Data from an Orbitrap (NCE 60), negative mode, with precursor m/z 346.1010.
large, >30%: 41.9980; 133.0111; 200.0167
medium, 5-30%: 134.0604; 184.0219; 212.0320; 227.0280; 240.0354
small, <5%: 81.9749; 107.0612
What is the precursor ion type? [M-H]-
What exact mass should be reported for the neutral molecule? 347.1092
What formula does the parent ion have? C20H16N3OS-
Note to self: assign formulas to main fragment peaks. 240.0354 C13H8N2OS-; 227.0280 C12H7N2OS-; 41.9980 CNO-
State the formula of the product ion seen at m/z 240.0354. C13H8N2OS-
Name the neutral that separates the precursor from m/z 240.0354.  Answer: C7H8N
Are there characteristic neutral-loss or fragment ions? 41.9980 = cyanate
What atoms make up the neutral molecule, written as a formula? C20H17N3OS
Degree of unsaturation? 14
Detected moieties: aniline nitrogen; benzene ring; thiophene; pyrimidine
Molecular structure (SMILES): Cc1cccc(NCc2nc3scc(-c4ccccc4)c3c(=O)[nH]2)c1
Q: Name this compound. 5-phenyl-2-(3-toluidinomethyl)thieno[2,3-d]pyrimidin-4(3H)-one
